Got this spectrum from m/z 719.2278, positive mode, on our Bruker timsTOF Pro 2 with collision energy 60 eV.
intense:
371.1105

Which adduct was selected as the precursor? [2M+Na]+. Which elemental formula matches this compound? C17H15F3N4O.
